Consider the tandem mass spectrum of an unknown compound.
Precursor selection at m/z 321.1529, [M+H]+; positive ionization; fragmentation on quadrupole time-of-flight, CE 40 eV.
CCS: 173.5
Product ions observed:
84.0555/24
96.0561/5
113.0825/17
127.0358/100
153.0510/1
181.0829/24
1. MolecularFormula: C16H18F2N4O
2. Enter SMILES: Cn1cnnc1CNC(=O)C1(c2ccc(F)cc2F)CCCC1
3. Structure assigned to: 1-(2,4-difluorophenyl)-N-[(4-methyl-4H-1,2,4-triazol-3-yl)methyl]cyclopentane-1-carboxamide
